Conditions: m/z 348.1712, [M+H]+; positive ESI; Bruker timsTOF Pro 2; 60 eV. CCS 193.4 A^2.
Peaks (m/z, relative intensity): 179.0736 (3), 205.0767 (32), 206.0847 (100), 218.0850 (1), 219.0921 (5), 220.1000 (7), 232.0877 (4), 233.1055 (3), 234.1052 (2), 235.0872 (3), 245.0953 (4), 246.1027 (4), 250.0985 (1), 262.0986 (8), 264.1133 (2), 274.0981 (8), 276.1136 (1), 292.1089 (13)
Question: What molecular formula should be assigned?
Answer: C21H21N3O2
Question: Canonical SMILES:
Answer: CC1(C)COCCN1C(=O)c1cc(-c2ccncc2)nc2ccccc12
Question: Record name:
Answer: 4-(3,3-dimethylmorpholine-4-carbonyl)-2-(pyridin-4-yl)quinoline
